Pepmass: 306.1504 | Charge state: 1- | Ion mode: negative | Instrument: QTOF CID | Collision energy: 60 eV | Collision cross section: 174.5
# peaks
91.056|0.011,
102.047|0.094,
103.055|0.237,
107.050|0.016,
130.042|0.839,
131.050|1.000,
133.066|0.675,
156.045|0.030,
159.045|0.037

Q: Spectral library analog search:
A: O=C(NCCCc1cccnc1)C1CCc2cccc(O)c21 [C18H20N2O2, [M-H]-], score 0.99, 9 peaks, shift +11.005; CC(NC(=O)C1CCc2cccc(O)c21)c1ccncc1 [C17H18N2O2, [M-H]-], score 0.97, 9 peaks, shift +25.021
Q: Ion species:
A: [M-H]-
Q: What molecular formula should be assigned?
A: C20H21NO2
Q: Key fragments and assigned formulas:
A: 133.066 C9H9O-; 131.050 C9H7O-; 130.042 C9H6O-
Q: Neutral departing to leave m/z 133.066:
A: C11H11NO
Q: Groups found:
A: amide; phenol; benzene ring
Q: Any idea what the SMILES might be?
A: O=C(NCC1(c2ccccc2)CC1)C1CCc2cccc(O)c21
